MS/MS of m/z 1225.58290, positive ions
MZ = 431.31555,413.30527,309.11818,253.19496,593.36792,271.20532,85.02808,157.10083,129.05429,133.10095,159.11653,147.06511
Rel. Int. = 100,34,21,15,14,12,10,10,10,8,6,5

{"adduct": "[M+H]+", "neutral_mass": "1224.5775", "formula": "C57H92O28", "class": "Steroids and steroid derivatives / Steroidal glycosides", "np_class": "Terpenoids / Steroids", "smiles": "O(C1OC(CO)C(O)C(O)C1O)C1C(O)C(CO)OC(OC2C(OC3CCC4(C)C(=CCC5C4CCC4(C)C5CC5OC6(CCC(C)(COC7OC(CO)C(O)C(O)C7O)O6)C(C)C54)C3)OC(CO)C(OC3OC(C)C(O)C(O)C3O)C2O)C1O", "reported_from": "Avena sativa", "instrument": "Orbitrap ID-X", "collision_energy": "NCE 15/20/60 merged"}
